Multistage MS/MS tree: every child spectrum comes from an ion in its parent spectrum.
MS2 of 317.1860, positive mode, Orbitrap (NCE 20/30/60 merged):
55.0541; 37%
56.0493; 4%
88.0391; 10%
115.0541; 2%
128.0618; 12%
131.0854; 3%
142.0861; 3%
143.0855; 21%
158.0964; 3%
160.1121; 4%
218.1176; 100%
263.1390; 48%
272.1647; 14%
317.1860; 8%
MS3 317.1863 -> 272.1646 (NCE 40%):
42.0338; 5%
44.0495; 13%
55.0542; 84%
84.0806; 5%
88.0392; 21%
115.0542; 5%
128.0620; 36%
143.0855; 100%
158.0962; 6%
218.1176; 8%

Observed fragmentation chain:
C18H25N2O3+ -(CH3NO)-> C17H22NO2+
Precursor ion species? [M+H]+. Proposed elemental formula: C18H24N2O3. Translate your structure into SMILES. NC(=O)C1(c2ccccc2)CCN(C(=O)COCC2CC2)CC1.
